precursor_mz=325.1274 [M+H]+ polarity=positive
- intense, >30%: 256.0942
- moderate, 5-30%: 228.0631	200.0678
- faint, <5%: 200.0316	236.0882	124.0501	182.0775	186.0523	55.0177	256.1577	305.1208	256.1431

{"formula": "C15H15F3N4O", "fragments": "256.0942 C13H13F3NO+; 236.0882 C13H12F2NO+; 228.0631 C11H9F3NO+; 200.0678 C10H9F3N+; 200.0316 C9H5F3NO+", "groups": "amide; benzene ring; trifluoromethyl", "smiles": "O=C(CCn1ccnn1)N1CCCc2cc(C(F)(F)F)ccc21", "instrument": "Orbitrap ID-X", "collision_energy": "NCE 30%"}
